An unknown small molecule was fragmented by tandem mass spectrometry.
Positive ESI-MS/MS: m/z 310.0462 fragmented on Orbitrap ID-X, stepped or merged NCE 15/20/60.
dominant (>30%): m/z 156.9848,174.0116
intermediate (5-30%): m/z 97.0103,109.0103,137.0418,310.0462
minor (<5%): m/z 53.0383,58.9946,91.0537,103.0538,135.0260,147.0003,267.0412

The [M+H]+ assignment implies a neutral mass of 310.0462 - 1.0073 = 309.0389 Da.
Of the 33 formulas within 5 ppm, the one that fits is C15H13ClFNOS (-0.4 ppm, RDBE 9).
Fragments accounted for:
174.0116 C7H6ClFNO+, loss of C8H8S
156.9848 C7H3ClFO+, loss of C8H11NS
137.0418 C8H9S+, loss of C7H5ClFNO
109.0103 C6H5S+, loss of C9H9ClFNO
97.0103 C5H5S+, loss of C10H9ClFNO
The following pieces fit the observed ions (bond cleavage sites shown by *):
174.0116 *NC(=O)c1c(F)cccc1Cl
156.9848 *C(=O)c1c(F)cccc1Cl
137.0418 *CC1(c2cccs2)CC1
In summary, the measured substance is O=C(NCC1(c2cccs2)CC1)c1c(F)cccc1Cl, of composition C15H13ClFNOS.
